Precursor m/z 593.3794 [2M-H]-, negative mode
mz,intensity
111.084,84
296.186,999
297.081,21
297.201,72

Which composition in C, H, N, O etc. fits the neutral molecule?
C16H27NO4
SMILES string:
C1C(CCC(=O)O)CCCN1C(=O)C(O)C1CCCCC1
MS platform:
Bruker timsTOF Pro 2
Which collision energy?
stepped 20/40/60 eV
CCS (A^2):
240.1
